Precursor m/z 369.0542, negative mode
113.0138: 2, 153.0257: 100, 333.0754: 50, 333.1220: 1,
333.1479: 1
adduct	[M+Cl]-
neutral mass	334.0842
formula	C16H10F4N4
precursor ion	C16H10ClF4N4-
neutral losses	ClH (hydrogen chloride) to 333.0754
groups	aniline nitrogen; benzene ring; pyrimidine; aryl fluoride
smiles	Fc1cc(F)cc(Nc2ccnc(Nc3cc(F)cc(F)c3)n2)c1
instrument	Orbitrap ID-X
collision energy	merged NCE 15/20/60
